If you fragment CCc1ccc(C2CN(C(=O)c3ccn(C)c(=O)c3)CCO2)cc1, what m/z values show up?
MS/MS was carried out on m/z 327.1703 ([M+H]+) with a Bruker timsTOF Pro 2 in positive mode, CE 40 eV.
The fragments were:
78.0345 : 5 [C5H4N+] / 80.0503 : 23 [C5H6N+] / 108.0452 : 43 [C6H6NO+] / 110.0607 : 11 [C6H8NO+] / 136.0397 : 100 [C7H6NO2+] / 151.0873 : 5 [C8H11N2O+] / 154.0502 : 12 / 160.1128 : 7 [C11H14N+] / 177.0667 : 4 [C9H9N2O2+] / 179.0820 : 5 [C9H11N2O2+] / 180.0663 : 5 [C9H10NO3+] / 191.1309 : 4 [C12H17NO+] / 203.0817 : 6 [C11H11N2O2+] / 221.0923 : 3 [C11H13N2O3+] / 228.1388 : 7 / 327.1714 : 13 [C19H23N2O3+]
Ion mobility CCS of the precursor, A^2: 175.7
